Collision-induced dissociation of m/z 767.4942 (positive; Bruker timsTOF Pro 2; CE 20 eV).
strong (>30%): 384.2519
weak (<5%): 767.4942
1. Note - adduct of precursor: [2M+H]+
2. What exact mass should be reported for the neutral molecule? 383.2434
3. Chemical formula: C20H29N7O
4. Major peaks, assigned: 384.2519 C20H30N7O+
